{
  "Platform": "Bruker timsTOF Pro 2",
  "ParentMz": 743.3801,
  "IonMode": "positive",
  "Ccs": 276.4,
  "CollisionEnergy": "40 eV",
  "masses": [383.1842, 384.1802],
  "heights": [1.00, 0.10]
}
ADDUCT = [2M+Na]+
FORMULA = C22H24N4O
